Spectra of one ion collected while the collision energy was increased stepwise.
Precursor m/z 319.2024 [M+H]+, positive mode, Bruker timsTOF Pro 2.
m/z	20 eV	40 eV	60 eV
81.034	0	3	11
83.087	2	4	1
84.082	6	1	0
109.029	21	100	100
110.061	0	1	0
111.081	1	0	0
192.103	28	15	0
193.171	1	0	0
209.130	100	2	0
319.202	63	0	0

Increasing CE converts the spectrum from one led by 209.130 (C11H17N2O2+) to one led by 109.029 (C6H5O2+).
Fragments	209.130 C11H17N2O2+, 192.103 C11H14NO2+, 109.029 C6H5O2+, 81.034 C5H5O+
Formula	C18H26N2O3
Smiles	Cc1cc(C(=O)N2CCC(NC(=O)CC3CCCC3)CC2)co1
